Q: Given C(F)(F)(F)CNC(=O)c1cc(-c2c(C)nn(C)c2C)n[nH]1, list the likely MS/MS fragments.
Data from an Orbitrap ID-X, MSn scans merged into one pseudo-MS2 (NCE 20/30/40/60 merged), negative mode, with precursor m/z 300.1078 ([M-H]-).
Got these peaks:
- ABUNDANT, >30%: 260.0950
- LESS ABUNDANT, 5-30%: 50.0034, 105.0095, 126.0235, 175.0987, 224.0577, 280.1012, 300.1076
- LOW ABUNDANCE, <5%: 151.0187, 160.0752, 169.0642, 240.0890
